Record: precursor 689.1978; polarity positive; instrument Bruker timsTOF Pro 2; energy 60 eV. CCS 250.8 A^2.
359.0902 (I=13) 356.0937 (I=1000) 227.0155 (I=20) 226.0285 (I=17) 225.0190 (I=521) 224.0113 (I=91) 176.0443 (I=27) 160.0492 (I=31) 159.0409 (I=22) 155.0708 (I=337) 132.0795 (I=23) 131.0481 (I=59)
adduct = [2M+Na]+
formula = C17H19NO4S
fragments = 356.0937 C17H19NNaO4S+; 225.0190 C8H10NaO4S+; 160.0492 C8H9NaO2+
smiles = COc1ccc(S(=O)(=O)N2c3ccccc3CC2C)c(OC)c1
